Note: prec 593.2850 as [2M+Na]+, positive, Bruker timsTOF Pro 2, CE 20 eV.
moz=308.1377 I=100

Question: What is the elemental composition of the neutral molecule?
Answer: C16H19N3O2
